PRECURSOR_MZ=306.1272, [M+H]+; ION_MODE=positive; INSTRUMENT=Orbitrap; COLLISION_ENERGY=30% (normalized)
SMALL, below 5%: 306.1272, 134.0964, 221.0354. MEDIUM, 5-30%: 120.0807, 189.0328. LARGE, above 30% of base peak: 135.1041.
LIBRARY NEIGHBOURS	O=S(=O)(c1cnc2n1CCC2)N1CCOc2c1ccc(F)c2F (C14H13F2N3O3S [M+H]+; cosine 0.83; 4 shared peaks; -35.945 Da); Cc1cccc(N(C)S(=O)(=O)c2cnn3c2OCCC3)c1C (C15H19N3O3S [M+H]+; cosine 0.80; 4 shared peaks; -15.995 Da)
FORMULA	C15H19N3O2S
GROUPS	aniline nitrogen; sulfonamide; benzene ring; imidazole
SMILES	Cc1cccc(CC)c1NS(=O)(=O)c1cnc2n1CCC2
